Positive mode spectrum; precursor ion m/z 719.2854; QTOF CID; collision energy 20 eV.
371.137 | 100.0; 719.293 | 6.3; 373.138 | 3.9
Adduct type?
[2M+Na]+
Elemental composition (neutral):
C21H20N2O3
Give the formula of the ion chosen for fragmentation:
C42H40N4NaO6+
